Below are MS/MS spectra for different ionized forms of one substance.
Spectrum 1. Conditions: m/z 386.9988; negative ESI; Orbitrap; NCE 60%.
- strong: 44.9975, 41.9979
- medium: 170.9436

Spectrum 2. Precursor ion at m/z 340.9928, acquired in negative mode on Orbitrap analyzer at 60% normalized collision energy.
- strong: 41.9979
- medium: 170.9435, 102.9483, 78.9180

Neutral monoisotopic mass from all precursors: 342.0006 from 386.9988 as [M+HCOO]-; 342.0001 from 340.9928 as [M-H]-.
Q: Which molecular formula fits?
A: C16H11BrN2O2
Q: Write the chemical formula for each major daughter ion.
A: from the [M+HCOO]- precursor, 41.9979 CNO-
Q: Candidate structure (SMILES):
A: NC(=O)c1cc(Oc2ccc(Br)cc2)nc2ccccc12
